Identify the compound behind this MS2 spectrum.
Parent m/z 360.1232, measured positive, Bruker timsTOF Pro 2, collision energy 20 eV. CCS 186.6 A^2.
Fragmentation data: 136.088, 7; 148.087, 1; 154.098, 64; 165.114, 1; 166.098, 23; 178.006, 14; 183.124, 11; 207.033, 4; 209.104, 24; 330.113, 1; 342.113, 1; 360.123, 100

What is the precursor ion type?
[M+H]+
Exact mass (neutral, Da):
359.1149
Give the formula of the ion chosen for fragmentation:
C17H19ClN5O2+
For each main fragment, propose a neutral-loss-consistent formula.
209.104 C9H13N4O2+; 183.124 C8H15N4O+; 178.006 C9H5ClNO+; 166.098 C8H12N3O+; 154.098 C7H12N3O+
Annotate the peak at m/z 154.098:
C7H12N3O+
To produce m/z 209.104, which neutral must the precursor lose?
C8H6ClN
Which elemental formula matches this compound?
C17H18ClN5O2
Sum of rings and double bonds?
11
Substructure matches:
amide, benzene ring, indole, aryl chloride
Q: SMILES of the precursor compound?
Cc1nnc(C2OCCC2CNC(=O)c2[nH]c3ccccc3c2Cl)[nH]1
Identity:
3-chloro-N-{[(2S,3S)-2-(5-methyl-4H-1,2,4-triazol-3-yl)oxolan-3-yl]methyl}-1H-indole-2-carboxamide
